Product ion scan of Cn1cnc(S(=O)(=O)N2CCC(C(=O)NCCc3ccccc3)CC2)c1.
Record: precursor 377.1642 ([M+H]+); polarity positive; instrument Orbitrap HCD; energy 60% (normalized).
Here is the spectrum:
medium, 5-30%: 67.0541 [C5H7+], 82.0649 [C5H8N+], 105.0697 [C8H9+], 110.0599 [C6H8NO+], 113.0166, 131.0273
strong, >30%: 163.0171, 174.0332 [C5H8N3O2S+]
